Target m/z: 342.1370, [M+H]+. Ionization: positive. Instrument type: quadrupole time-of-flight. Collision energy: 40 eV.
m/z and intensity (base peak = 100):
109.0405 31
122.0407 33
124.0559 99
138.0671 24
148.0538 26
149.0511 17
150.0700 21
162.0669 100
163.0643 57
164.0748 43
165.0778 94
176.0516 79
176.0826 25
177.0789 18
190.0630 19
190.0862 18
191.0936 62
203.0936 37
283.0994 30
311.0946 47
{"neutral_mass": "341.1288", "precursor_ion": "C17H17FN5O2+", "fragments": "311.0946 C16H12FN4O2+; 176.0516 C10H7FNO+; 164.0748 C9H9FN2+; 124.0559 C7H7FN+; 122.0407 C7H5FN+", "neutral_losses": "CH5N (methylamine) to 311.0946", "formula": "C17H16FN5O2", "rdbe": "12", "groups": "lactam; aniline nitrogen; benzene ring; pyrimidine; aryl fluoride", "smiles": "Cc1noc2ncnc(N(C)C3CCN(c4ccccc4F)C3=O)c12", "name": "1-(2-fluorophenyl)-3-[methyl({3-methyl-[1,2]oxazolo[5,4-d]pyrimidin-4-yl})amino]pyrrolidin-2-one"}
